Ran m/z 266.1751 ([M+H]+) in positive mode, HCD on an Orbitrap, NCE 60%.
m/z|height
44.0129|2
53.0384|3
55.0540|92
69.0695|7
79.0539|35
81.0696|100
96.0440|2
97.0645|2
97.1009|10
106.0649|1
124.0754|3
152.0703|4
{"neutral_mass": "265.1678", "candidate_formulas": "C15H23NO3 (+0.1 ppm), C13H25F2NS (+0.9 ppm), C12H24FNO4 (-4.2 ppm); 6 CHNOPSFCl formulas within 5 ppm", "formula": "C15H23NO3", "smiles": "OC(=O)C1CC=CCC1C(=O)NC1CCC(C)CC1"}
